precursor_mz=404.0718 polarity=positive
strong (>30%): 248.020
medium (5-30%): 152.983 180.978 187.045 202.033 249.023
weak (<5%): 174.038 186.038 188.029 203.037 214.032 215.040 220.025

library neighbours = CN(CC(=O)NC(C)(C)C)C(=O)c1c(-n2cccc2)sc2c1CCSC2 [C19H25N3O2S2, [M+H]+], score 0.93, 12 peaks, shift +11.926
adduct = [M+H]+
formula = C16H16F3N3O2S2
groups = amide; thioether; thiophene; trifluoromethyl
smiles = O=C(CNC(=O)c1c(-n2cccc2)sc2c1CCSC2)NCC(F)(F)F
instrument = Bruker timsTOF Pro 2
collision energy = 40 eV
ccs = 189.3
